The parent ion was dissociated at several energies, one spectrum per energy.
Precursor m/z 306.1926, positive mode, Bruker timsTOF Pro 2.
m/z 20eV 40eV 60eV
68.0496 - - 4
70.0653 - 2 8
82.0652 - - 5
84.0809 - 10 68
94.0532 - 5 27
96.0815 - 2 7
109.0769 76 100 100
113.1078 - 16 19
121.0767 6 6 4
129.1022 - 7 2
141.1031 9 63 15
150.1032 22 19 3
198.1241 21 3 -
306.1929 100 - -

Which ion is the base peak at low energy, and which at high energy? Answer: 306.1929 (C15H24N5O2+) and 109.0769 (C6H9N2+), respectively.
Q: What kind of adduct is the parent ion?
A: [M+H]+
Q: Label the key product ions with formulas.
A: 198.1241 C9H16N3O2+, 150.1032 C8H12N3+, 141.1031 C7H13N2O+, 113.1078 C6H13N2+, 109.0769 C6H9N2+, 94.0532 C5H6N2+, 84.0809 C5H10N+
Q: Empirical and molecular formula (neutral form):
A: C15H23N5O2
Q: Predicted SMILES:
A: Cn1cnc2c1CCN(CC(=O)NC1CCCCNC1=O)C2
